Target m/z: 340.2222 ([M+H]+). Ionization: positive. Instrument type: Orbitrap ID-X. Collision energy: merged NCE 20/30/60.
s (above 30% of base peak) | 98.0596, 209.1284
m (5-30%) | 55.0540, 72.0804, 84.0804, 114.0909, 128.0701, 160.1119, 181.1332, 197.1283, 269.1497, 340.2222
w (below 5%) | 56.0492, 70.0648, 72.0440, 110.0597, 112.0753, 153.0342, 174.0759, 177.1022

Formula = C17H29N3O4
Smiles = CC(C)N(CCC(=O)O)C(=O)C1CCCN(C(=O)N2CCCC2)C1
